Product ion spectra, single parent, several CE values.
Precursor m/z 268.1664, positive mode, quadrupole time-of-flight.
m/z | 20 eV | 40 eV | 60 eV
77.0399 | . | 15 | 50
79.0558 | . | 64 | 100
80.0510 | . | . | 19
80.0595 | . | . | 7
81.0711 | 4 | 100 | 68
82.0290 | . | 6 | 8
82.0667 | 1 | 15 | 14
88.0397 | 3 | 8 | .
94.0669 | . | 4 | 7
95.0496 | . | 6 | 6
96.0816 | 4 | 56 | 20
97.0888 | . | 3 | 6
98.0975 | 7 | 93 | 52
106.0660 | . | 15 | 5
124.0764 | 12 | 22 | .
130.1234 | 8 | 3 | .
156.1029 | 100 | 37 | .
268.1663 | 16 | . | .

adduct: [M+H]+
fragments: 156.1029 C8H14NO2+; 124.0764 C7H10NO+; 106.0660 C7H8N+; 98.0975 C6H12N+; 96.0816 C6H10N+; 82.0667 C5H8N+; 81.0711 C6H9+; 80.0510 C5H6N+
formula: C13H21N3O3
smiles: COCC1CCN(C(=O)Nc2c(C)noc2C)CC1
name: N-(3,5-dimethyl-1,2-oxazol-4-yl)-4-(methoxymethyl)piperidine-1-carboxamide
